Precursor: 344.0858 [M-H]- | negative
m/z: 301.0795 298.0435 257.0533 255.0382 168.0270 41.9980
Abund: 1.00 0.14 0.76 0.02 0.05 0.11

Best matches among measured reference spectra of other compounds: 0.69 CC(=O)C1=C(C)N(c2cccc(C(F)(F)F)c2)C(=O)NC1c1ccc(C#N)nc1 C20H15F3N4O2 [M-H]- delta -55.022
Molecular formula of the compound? C14H14F3N3O4
Do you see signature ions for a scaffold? 41.9980 = cyanate
Double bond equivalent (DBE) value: 8
Which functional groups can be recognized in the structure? imide, urea, carbamate, benzene ring, trifluoromethyl
Resolved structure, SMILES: CCOC(=O)NC1(C(F)(F)F)NC(=O)N(c2ccc(C)cc2)C1=O
Assigned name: ethyl N-[1-(4-methylphenyl)-2,5-dioxo-4-(trifluoromethyl)imidazolidin-4-yl]carbamate
Instrument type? Orbitrap ID-X
Which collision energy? 15% (normalized)
